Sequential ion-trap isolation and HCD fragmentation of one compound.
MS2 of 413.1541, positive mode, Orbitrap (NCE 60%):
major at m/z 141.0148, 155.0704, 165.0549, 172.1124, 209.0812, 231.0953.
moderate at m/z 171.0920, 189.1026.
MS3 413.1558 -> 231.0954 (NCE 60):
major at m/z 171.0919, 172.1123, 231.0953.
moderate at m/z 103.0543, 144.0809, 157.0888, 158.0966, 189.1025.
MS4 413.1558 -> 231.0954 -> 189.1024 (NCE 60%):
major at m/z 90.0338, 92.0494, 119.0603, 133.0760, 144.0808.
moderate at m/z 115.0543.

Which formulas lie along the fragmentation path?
C22H25N2O4S+ -(C9H10O4)-> C13H15N2S+
State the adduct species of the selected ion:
[M+H]+
Give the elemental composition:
C22H24N2O4S
What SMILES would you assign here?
COc1cc(OC)cc(C(=O)OCCSc2nc(C)c3cc(C)c(C)cc3n2)c1
